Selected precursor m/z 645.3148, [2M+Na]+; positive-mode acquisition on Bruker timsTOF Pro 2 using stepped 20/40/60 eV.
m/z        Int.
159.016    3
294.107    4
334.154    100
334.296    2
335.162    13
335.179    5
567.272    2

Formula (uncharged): C18H21N3O2
Which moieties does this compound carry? amide; benzene ring; pyrrolidine
So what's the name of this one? 5-[2-(3,4-dimethylphenyl)pyrrolidine-1-carbonyl]-1H-pyrrole-3-carboxamide
Structure, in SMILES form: c1c(C2CCCN2C(=O)c2cc(C(N)=O)c[nH]2)ccc(C)c1C
